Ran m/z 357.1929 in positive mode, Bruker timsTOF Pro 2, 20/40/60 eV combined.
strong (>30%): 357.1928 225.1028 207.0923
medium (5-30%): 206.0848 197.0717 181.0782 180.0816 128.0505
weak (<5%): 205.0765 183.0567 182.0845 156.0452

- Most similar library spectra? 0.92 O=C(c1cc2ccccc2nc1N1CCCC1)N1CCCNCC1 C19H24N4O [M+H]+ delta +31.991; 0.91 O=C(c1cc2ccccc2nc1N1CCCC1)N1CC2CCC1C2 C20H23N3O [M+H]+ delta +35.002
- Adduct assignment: [M+H]+
- Give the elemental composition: C19H24N4O3
- Elemental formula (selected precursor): C19H25N4O3+
- Give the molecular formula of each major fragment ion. 225.1028 C14H13N2O+, 207.0923 C14H11N2+, 206.0848 C14H10N2+, 197.0717 C12H9N2O+, 182.0845 C12H10N2+, 181.0782 C12H9N2+, 180.0816 C13H10N+, 128.0505 C9H6N+
- Structure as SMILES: CCOC(=O)NCCNC(=O)c1cc2ccccc2nc1N1CCCC1
